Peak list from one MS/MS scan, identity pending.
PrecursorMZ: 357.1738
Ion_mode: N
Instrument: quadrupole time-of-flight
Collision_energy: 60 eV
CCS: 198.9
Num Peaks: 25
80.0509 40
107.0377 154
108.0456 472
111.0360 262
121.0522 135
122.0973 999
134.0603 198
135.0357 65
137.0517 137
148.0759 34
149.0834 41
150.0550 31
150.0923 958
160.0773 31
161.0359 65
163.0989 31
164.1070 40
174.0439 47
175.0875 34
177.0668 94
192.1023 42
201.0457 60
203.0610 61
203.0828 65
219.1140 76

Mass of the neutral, [M-H]- basis: 357.1738 + 1.0073 = 358.1811 Da
Mass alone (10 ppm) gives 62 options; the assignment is C19H23FN4O2, error +1.6 ppm, RDBE 10.
Annotated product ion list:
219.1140 C12H15N2O2-, loss of C7H7FN2
177.0668 C9H9N2O2-, loss of C10H13FN2
150.0923 C9H12NO-, loss of C10H10FN3O
137.0517 C7H6FN2-, loss of C12H16N2O2
135.0357 C7H4FN2-, loss of C12H18N2O2
134.0603 C8H8NO-, loss of C11H14FN3O
122.0973 C8H12N-, loss of C11H10FN3O2
111.0360 C5H4FN2-, loss of C14H18N2O2
108.0456 C6H6NO-, loss of C13H16FN3O
Substructure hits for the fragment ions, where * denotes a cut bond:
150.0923 *c1cc(O)nc(CC(C)C)c1
111.0360 *N(*)c1ccc(F)cn1
108.0456 *Cc1cc(*)cc(O)n1
The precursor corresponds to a C19H23FN4O2 species with structure CC(C)Cc1cc(C(=O)N2CCN(c3ccc(F)cn3)CC2)cc(O)n1.
